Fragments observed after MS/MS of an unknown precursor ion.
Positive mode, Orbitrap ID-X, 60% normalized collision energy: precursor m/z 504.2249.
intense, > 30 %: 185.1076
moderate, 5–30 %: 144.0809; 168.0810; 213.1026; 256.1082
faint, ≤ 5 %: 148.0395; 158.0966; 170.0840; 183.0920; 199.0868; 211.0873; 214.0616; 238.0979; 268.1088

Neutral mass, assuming [M+H]+: 504.2249 - 1.0073 = 503.2176 Da.
125 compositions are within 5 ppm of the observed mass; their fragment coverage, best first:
C24H30FN5O6 -0.8 ppm, 100%
C26H35FN3O2PS +0.9 ppm, 100%
C18H31FN9O5P +1.3 ppm, 100%
C27H29N5O5 +1.5 ppm, 100%
Tie-break: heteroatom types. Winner C27H29N5O5 (+1.5 ppm, RDBE 16); runner-up C24H30FN5O6 needs more element kinds.
How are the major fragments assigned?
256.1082 C14H14N3O2+, loss of C13H16N2O3
213.1026 C13H13N2O+, loss of C14H17N3O4
185.1076 C12H13N2+, loss of C15H17N3O5
168.0810 C12H10N+, loss of C15H20N4O5
144.0809 C10H10N+, loss of C17H20N4O5
Structural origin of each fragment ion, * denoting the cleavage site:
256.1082 *C1C(=O)NC(*)(C(C)C)c2nc3ccccc3c(=O)n21
213.1026 *CC1(*)c2ccccc2N2C(=O)C(C)(C)NC21
Anyone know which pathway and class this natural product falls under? Alkaloids > Anthranilic acid alkaloids > Quinazoline alkaloids
Output: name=Scequinadoline I; formula=C27H29N5O5; smiles=c12nc3ccccc3c(=O)n1C(CC1(O)c3ccccc3N3C(=O)C(C)(C)NC31)C(=O)NC2(O)C(C)C
